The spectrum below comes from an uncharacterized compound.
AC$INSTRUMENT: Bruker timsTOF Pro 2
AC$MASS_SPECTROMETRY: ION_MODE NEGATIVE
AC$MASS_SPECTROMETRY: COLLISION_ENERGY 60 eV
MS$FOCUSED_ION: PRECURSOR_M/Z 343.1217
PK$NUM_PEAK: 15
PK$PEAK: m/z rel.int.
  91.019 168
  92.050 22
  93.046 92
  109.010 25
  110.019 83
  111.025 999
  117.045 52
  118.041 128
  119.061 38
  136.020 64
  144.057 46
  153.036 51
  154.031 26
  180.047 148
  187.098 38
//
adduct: [M-H]-
neutral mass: 344.1285
precursor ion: C17H16FN4O3-
fragments: 180.047 C9H7FNO2-, 111.025 C6H4FO-, 91.019 C6H3O-
formula: C17H17FN4O3
rdbe: 11
groups: amide, phenol, aniline nitrogen, benzene ring, pyridine, piperazine, aryl fluoride
smiles: NC(=O)c1cccnc1N1CCN(C(=O)c2ccc(F)cc2O)CC1
